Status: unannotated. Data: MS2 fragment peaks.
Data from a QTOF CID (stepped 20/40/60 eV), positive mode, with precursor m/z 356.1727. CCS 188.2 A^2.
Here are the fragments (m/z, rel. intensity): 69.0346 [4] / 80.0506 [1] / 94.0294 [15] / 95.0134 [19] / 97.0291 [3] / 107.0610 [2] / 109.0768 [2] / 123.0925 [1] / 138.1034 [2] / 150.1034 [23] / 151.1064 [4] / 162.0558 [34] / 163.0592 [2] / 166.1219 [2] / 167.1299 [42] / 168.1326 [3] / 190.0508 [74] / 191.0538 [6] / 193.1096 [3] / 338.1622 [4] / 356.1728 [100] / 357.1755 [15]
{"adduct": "[M+H]+", "formula": "C18H21N5O3", "smiles": "Cc1cc(CNC(=O)Cc2nc(-c3ccco3)oc2C)nc(N(C)C)n1"}
